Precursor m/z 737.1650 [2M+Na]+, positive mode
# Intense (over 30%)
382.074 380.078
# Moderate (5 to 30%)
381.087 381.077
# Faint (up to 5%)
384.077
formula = C18H16ClN3O3
precursor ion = C36H32Cl2N6NaO6+
instrument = Bruker timsTOF Pro 2
collision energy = 20 eV
ccs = 262.6
